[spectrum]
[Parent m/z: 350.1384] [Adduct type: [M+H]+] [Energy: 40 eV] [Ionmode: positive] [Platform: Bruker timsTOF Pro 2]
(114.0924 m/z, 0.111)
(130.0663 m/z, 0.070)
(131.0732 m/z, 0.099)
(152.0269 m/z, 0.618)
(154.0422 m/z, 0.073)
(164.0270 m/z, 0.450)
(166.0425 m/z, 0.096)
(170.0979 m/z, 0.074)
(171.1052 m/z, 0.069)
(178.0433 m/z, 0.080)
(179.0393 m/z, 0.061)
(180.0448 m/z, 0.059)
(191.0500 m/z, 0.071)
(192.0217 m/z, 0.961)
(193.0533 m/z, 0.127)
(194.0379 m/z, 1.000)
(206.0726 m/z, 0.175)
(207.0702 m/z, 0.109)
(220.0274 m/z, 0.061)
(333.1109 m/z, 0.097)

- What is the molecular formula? C16H20ClN5O2
- Can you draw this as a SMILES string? Cc1c(C(=O)N2CCCOC(CN)C2)nnn1-c1ccccc1Cl
- So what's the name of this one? 1-{4-[1-(2-chlorophenyl)-5-methyl-1H-1,2,3-triazole-4-carbonyl]-1,4-oxazepan-2-yl}methanamine
